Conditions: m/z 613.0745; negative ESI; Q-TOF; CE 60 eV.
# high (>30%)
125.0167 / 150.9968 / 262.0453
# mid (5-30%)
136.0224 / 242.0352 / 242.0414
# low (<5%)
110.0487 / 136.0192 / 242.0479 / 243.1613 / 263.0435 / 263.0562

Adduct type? [2M-H]-
Monoisotopic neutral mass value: 307.0411
What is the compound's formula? C15H11ClFNO3
Record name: 5-[2-(3-chlorophenyl)acetamido]-2-fluorobenzoic acid
Suggested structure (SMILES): c1(C(=O)O)cc(NC(=O)Cc2cccc(Cl)c2)ccc1F
